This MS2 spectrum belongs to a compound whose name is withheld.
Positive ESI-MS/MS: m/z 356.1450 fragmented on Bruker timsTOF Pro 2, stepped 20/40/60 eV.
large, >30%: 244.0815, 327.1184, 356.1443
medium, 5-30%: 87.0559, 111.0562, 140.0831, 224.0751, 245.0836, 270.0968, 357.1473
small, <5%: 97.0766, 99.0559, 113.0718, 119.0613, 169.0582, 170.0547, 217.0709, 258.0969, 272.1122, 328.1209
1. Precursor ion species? [M+H]+
2. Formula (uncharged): C14H16F3N7O
3. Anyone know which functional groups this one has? aniline nitrogen, urea, trifluoromethyl
4. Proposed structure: Cc1c(N2CC(N3CCNC3=O)C2)nn2c(C(F)(F)F)nnc2c1C
